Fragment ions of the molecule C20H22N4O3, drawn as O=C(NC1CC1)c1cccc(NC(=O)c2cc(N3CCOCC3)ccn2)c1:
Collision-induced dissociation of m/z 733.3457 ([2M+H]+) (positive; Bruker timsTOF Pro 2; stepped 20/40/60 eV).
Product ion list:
[
- 159.0906	4 [C10H11N2+]
- 163.0875	4 [C9H11N2O+]
- 310.1190	22 [C17H16N3O3+]
- 367.1770	100 [C20H23N4O3+]
]
